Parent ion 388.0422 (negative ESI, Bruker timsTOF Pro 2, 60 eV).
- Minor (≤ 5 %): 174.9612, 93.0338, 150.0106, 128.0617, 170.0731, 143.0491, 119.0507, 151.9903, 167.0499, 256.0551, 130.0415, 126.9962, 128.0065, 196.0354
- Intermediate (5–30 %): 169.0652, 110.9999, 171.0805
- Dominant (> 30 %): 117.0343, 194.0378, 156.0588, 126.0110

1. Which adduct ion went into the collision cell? [M-H]-
2. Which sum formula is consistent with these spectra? C19H16ClNO4S
3. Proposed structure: O=C(NCc1cc2ccccc2o1)C1(S(=O)(=O)c2ccc(Cl)cc2)CC1
